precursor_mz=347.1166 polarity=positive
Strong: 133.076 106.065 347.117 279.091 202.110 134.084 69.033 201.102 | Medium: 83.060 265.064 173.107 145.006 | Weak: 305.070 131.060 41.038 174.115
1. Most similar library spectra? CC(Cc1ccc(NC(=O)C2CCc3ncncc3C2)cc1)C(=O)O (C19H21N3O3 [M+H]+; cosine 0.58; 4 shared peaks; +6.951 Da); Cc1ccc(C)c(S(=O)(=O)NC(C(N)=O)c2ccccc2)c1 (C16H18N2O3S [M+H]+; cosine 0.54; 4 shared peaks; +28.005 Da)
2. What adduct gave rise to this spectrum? [M+H]+
3. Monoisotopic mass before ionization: 346.1100
4. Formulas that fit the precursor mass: C10H19N8O2PS (+1.1 ppm), C16H18N4O3S (-1.8 ppm), C13H24F2O4S2 (+2.6 ppm), C16H15F5N2O (-3.3 ppm), C11H21F2N2O6P (-3.5 ppm); 41 CHNOPSFCl formulas within 5 ppm
5. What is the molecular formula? C16H18N4O3S
6. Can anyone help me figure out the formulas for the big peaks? 279.091 C12H15N4O2S+; 202.110 C12H14N2O+; 134.084 C8H10N2+; 133.076 C8H9N2+; 106.065 C7H8N+
7. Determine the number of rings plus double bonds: 10
8. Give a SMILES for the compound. Cn1cc(S(=O)(=O)Nc2ccc3c(c2)N(C(=O)C2CC2)CC3)cn1
9. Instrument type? Orbitrap ID-X
10. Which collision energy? merged NCE 20/30/60
